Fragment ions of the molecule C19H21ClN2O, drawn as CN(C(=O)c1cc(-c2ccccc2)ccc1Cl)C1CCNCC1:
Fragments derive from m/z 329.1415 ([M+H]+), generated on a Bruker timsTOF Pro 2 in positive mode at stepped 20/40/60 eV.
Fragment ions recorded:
# Strong, > 30 %
84.081 / 152.062 / 215.027 / 329.142
# Medium, 5–30 %
145.064 / 246.069 / 327.126
# Weak, ≤ 5 %
67.054 / 187.032
Ion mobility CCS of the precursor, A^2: 183.7
